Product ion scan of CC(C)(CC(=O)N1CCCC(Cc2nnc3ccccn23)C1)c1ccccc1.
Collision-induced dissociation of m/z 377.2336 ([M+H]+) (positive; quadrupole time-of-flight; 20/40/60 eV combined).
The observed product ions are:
mz,intensity,formula
91.0548,6,
119.0863,9,C9H11+
133.0640,2,
188.1190,3,C11H14N3+
200.1192,8,C12H14N3+
217.1462,100,C12H17N4+
377.2348,72,C23H29N4O+
CCS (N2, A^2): 185.7
